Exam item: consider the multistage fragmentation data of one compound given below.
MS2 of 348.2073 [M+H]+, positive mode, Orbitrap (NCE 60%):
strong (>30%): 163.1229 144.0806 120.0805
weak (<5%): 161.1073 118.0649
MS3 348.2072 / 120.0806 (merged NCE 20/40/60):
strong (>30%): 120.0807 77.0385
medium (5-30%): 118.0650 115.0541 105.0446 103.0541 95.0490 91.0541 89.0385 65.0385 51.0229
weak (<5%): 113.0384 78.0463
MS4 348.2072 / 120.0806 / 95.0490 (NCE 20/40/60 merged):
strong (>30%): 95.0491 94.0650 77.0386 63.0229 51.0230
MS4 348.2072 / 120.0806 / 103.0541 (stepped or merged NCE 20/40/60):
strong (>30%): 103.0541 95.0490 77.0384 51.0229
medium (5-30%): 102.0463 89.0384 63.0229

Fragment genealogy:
C22H26N3O+, minus C14H16N2O gives C8H10N+, minus H3N gives C8H7+
Question: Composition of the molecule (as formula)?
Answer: C22H25N3O
Question: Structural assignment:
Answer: Cn1ccc2cc(CCC(=O)N3CCN(c4ccccc4)CC3)ccc21
Question: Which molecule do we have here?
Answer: 3-(1-METHYL-1H-INDOL-5-YL)-1-(4-PHENYLPIPERAZIN-1-YL)PROPAN-1-ONE
